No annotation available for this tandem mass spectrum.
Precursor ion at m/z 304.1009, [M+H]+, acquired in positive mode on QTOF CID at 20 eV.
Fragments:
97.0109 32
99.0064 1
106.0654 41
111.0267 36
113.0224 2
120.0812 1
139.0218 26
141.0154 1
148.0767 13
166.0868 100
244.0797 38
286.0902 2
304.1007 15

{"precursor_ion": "C16H18NO3S+", "formula": "C16H17NO3S", "smiles": "C(CC(=O)O)c1ccc(NC(=O)CCc2ccsc2)cc1", "name": "3-{4-[3-(thiophen-3-yl)propanamido]phenyl}propanoic acid"}
